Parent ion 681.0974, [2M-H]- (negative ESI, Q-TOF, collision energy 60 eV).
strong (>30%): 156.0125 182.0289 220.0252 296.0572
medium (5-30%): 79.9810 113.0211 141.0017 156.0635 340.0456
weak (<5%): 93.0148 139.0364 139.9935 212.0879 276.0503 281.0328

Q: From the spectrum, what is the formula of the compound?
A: C15H13F2NO4S
Q: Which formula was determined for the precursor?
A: C30H25F4N2O8S2-
Q: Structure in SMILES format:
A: CC(NS(=O)(=O)c1cccc(C(=O)O)c1)c1cc(F)ccc1F
